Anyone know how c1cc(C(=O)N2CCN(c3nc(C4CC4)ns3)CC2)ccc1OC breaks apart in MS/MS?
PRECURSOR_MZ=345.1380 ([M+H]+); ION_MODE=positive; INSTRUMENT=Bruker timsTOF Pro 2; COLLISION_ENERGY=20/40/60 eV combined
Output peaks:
> 77.039, 140 "C6H5+"
> 92.026, 56
> 107.049, 92 "C7H7O+"
> 135.044, 999 "C8H7O2+"
> 204.102, 41 "C12H14NO2+"
> 345.139, 265 "C17H21N4O2S+"
CCS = 188.3
